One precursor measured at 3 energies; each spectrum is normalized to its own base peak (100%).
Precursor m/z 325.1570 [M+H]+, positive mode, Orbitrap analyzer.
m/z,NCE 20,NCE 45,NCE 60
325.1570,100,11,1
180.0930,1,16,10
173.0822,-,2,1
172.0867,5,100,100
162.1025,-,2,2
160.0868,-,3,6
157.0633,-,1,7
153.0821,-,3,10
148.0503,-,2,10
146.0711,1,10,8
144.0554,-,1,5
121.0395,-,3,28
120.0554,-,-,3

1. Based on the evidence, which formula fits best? C17H17FN6
2. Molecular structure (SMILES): N#Cc1cccc(N2CCN(c3ncnc(C4CC4)c3F)CC2)n1
